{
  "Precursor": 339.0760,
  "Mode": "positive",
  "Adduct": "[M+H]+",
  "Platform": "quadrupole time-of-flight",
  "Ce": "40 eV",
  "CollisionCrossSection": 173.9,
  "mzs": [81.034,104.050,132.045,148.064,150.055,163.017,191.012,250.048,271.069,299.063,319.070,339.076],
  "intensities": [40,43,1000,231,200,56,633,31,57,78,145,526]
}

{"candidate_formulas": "C13H14N4O5S (+0.7 ppm), C13H20ClFN2OS2 (-0.7 ppm), C16H10F4N2O2 (+2.6 ppm), C16H13F3N2OS (-4.0 ppm), C12H17F2N2O3PS (+6.4 ppm); 111 CHNOPSFCl formulas within 10 ppm", "formula": "C16H10F4N2O2", "neutral_losses": "FH (hydrogen fluoride) to 319.070", "smiles": "o1c(C)nc2ccc(NC(=O)c3ccc(F)cc3C(F)(F)F)cc12"}
